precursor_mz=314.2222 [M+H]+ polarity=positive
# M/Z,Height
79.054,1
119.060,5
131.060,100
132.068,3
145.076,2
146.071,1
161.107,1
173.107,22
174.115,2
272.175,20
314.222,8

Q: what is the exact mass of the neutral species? 313.2154. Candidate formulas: C9H25F2N9O (-0.3 ppm), C19H27N3O (-1.6 ppm), C11H29ClFN7 (-2.5 ppm), C14H27F4N3 (+2.6 ppm), C12H24FN9 (+3.4 ppm). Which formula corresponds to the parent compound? C19H27N3O. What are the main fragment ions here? 272.175 C16H22N3O+, 173.107 C11H13N2+, 131.060 C8H7N2+. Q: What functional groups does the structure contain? amide; benzene ring; imidazole. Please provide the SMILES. CCCn1cnc2cc(CNC(=O)CCC3CCCC3)ccc21. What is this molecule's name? 3-CYCLOPENTYL-N-[(1-PROPYL-1H-1,3-BENZODIAZOL-5-YL)METHYL]PROPANAMIDE. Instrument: Orbitrap ID-X. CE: 60% (normalized).
